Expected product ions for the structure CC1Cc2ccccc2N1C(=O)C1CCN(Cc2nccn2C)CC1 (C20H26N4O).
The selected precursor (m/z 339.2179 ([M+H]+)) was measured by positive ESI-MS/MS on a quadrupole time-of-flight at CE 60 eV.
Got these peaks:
- HIGH: 96.081 [C6H10N+] / 95.061 [C5H7N2+]
- MID: 132.081 [C9H10N+] / 146.097 [C10H12N+] / 94.066 [C6H8N+] / 228.139 [C15H18NO+] / 126.092 [C7H12NO+] / 142.066 [C10H8N+] / 98.097 [C6H12N+] / 81.058 [C5H7N+] / 118.066 [C8H8N+] / 214.123 [C14H16NO+] / 117.058 [C8H7N+] / 160.076 [C10H10NO+] / 108.081 [C7H10N+] / 144.081 [C10H10N+] / 131.073 [C9H9N+] / 130.066 [C9H8N+] / 181.089 [C13H11N+] / 80.050 [C5H6N+]
